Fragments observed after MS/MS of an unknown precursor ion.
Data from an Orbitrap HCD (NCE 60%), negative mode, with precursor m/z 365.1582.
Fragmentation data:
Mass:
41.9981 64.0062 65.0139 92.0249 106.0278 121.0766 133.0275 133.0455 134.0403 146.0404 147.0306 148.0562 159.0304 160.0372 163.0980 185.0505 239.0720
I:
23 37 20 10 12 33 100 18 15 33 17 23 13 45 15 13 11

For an [M-H]- ion, the uncharged species has mass 365.1582 + 1.0073 = 366.1655 Da.
For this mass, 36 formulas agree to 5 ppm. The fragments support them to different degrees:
C14H28FN4O2PS 0.0 ppm, 75%
C13H24F2N6O2S +1.4 ppm, 86%
C18H21F3N4O -3.5 ppm, 97%
C16H23FN6OS +4.6 ppm, 87%
Consensus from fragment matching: C18H21F3N4O (-3.5 ppm error, RDBE 9).
Fragment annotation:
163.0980 C8H11N4-, loss of C10H9F3O
148.0562 C9H7FN-, loss of C9H13F2N3O
146.0404 C9H5FN-, loss of C9H15F2N3O
134.0403 C8H5FN-, loss of C10H15F2N3O
133.0455 C9H6F-, loss of C9H14F2N4O
121.0766 C7H9N2-, loss of C11H11F3N2O
65.0139 C3HN2-, loss of C15H19F3N2O
64.0062 C3N2-, loss of C15H20F3N2O
41.9981 CNO-, loss of C17H20F3N3; cyanate
Putative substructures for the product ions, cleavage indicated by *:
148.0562 *N1CCc2cc(F)ccc2C1
133.0455 *CCc1cc(F)ccc1C*
121.0766 *c1cnn(CC(C)C)c1*
Candidate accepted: CC(C)Cn1ncc(NC(=O)N2CCc3cc(F)ccc3C2)c1C(F)F, C18H21F3N4O.
